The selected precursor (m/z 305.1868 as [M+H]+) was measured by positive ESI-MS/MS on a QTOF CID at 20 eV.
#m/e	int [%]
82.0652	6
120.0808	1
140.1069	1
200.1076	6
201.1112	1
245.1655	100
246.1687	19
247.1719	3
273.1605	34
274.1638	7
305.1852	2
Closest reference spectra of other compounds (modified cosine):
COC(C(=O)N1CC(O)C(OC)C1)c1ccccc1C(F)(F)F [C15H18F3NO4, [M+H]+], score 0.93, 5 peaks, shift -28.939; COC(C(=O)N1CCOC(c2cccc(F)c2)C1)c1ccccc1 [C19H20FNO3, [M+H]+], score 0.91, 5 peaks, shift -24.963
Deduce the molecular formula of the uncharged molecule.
C17H24N2O3
Sum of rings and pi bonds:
7
Proposed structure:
CCC(=O)NC1CCN(C(=O)C(OC)c2ccccc2)CC1
